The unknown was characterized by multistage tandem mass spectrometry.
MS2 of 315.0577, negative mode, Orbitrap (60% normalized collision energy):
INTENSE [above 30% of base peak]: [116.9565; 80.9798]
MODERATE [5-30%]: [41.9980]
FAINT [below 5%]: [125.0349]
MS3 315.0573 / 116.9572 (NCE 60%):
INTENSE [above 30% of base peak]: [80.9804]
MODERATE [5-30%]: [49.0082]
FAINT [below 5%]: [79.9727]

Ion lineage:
C13H16ClN2O3S-, minus C9H14N2O3 gives C4H2ClS-
1. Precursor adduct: [M-H]-
2. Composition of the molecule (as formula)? C13H17ClN2O3S
3. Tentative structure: COC(=O)N1CCC(CNC(=O)c2ccc(Cl)s2)CC1
